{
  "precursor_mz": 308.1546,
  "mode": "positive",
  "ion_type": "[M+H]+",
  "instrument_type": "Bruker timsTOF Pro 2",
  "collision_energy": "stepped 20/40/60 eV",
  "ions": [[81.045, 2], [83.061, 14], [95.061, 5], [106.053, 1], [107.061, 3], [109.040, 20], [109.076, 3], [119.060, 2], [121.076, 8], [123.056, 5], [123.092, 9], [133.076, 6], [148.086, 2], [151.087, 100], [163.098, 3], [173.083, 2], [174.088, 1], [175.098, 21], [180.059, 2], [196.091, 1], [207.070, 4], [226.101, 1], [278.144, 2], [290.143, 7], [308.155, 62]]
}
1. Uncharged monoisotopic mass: 307.1467
2. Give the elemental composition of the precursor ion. C14H22N5OS+
3. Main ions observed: 151.087 C8H11N2O+; 123.092 C7H11N2+; 121.076 C7H9N2+; 109.040 C5H5N2O+; 83.061 C4H7N2+
4. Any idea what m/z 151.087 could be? C8H11N2O+
5. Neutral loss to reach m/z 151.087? C6H11N3S
6. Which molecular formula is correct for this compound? C14H21N5OS
7. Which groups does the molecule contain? aniline nitrogen; imidazole
8. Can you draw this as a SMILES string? C1(c2nccn2C)OCCC1Nc1nc(C(C)(C)C)ns1
